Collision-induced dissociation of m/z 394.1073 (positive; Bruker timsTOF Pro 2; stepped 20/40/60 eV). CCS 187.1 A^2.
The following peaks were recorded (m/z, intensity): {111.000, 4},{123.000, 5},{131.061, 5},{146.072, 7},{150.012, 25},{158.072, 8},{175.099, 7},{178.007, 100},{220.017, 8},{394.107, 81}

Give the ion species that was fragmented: [M+H]+. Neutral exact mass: 393.0993. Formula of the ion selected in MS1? C20H17ClN5O2+. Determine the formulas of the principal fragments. 220.017 C11H7ClNO2+; 178.007 C9H5ClNO+; 150.012 C8H5ClN+; 111.000 C6H4Cl+. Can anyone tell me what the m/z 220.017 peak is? C11H7ClNO2+. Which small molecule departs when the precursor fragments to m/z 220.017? C9H10N4. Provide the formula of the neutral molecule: C20H16ClN5O2. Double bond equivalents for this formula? 15. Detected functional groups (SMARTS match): amide; benzene ring; aryl chloride. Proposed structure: c1cccc(-c2noc(C)c2C(=O)NCc2nncn2-c2ccccc2)c1Cl.
